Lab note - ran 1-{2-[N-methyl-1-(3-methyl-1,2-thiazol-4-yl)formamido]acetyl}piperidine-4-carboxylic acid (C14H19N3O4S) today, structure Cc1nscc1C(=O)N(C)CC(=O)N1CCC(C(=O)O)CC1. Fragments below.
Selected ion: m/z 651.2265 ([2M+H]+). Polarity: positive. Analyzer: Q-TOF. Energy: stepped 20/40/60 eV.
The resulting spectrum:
126.001 <18> 130.087 <5> 169.043 <48> 197.038 <100>
